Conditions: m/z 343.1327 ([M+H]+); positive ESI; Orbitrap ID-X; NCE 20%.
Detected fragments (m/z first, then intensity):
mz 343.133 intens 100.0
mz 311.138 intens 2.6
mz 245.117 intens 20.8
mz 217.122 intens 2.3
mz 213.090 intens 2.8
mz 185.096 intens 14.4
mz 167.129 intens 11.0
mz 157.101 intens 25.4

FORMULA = C16H18N6OS
PRECURSOR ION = C16H19N6OS+
FRAGMENTS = 167.129 C8H15N4+
NAME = 5-[3-(PROPAN-2-YL)-5H,6H,7H,8H-[1,2,4]TRIAZOLO[4,3-A]PYRAZINE-7-CARBONYL]-3-(THIOPHEN-2-YL)-1H-PYRAZOLE
SMILES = CC(C)c1nnc2n1CCN(C(=O)c1cc(-c3cccs3)[nH]n1)C2
